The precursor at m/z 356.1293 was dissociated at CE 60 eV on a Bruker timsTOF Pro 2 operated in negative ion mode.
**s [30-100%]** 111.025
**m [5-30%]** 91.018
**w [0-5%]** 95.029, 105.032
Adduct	[M-H]-
Candidate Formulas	C11H19F4N7S (+2.0 ppm), C12H21F6NO4 (-2.5 ppm), C20H20FNO4 (-3.0 ppm), C10H24ClN7O3S (+4.5 ppm); 70 CHNOPSFCl formulas within 10 ppm
Formula	C20H20FNO4
Fragments	111.025 C6H4FO-; 91.018 C6H3O-
Rdbe	11
Name	1-{3-[(3-fluorophenoxy)methyl]benzoyl}piperidine-4-carboxylic acid
Smiles	O=C(O)C1CCN(C(=O)c2cccc(COc3cccc(F)c3)c2)CC1
